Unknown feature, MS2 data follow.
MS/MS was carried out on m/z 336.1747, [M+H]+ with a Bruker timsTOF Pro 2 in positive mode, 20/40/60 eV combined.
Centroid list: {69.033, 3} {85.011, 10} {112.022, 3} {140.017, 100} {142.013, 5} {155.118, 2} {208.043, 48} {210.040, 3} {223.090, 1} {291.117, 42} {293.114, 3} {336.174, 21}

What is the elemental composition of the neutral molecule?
C17H25N3O2S
Annotated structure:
Cc1cc(NC(=O)C2CC2)sc1C(=O)NCC(C1CC1)N(C)C
